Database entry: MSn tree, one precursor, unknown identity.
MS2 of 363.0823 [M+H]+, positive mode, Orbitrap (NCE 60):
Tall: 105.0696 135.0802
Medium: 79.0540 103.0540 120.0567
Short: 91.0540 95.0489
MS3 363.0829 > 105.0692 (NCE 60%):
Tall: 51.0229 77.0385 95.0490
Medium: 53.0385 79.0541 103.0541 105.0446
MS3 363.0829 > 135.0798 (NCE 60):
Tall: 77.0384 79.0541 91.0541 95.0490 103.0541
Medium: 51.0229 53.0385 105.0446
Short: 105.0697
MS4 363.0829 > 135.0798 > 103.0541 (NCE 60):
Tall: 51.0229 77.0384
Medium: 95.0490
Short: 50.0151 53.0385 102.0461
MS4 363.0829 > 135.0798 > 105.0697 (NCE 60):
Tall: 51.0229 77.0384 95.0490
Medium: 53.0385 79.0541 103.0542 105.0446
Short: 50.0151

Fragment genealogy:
C17H19N2O3S2+ -(C9H10N2O3S2)-> C8H9+
C17H19N2O3S2+ -(C8H8N2O2S2)-> C9H11O+ -(CH4O)-> C8H7+
C17H19N2O3S2+ -(C8H8N2O2S2)-> C9H11O+ -(CH2O)-> C8H9+
Question: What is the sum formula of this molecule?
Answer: C17H18N2O3S2
Question: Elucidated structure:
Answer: COc1ccc(CCNc2nc3c(S(C)(=O)=O)cccc3s2)cc1
Question: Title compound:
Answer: 4-methanesulfonyl-N-[2-(4-methoxyphenyl)ethyl]-1,3-benzothiazol-2-amine
